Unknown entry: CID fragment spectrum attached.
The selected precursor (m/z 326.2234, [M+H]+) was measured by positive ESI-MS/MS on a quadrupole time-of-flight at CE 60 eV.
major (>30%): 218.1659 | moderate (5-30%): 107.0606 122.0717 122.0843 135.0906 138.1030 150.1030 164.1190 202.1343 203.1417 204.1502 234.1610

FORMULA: C20H27N3O
GROUPS: alcohol; aniline nitrogen; benzene ring; piperidine; pyrimidine
SMILES: CC(C)c1nccc(N2CCCC(CO)(Cc3ccccc3)C2)n1
